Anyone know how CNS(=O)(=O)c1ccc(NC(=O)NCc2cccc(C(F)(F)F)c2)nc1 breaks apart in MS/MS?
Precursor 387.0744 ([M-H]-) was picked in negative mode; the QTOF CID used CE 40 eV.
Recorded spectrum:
186.0344 100 C6H8N3O2S-
93.0462 93 C5H5N2-
155.9998 25
108.0339 9
92.0385 8 C5H4N2-
77.9651 3 NO2S-
92.9894 3 CH3NO2S-
